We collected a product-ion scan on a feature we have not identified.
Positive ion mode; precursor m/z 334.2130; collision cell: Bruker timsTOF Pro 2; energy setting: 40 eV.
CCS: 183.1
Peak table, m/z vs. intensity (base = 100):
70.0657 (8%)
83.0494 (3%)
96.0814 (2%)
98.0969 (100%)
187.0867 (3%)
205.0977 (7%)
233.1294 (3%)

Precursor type [M+H]+; M(neutral) = 334.2130 - 1.0073 = 333.2057 Da.
Of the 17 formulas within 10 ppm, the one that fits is C18H27N3O3 (+1.4 ppm, RDBE 7).
Formulas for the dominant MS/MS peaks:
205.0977 C11H13N2O2+, loss of C7H15NO
98.0969 C6H12N+, loss of C12H16N2O3
70.0657 C4H8N+, loss of C14H20N2O3
Substructures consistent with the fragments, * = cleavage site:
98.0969 *CN1CCC(*)CC1
Result: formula C18H27N3O3, SMILES c1cnc(NC2CCN(CC3CCOC3)CC2)c(C(=O)OCC)c1
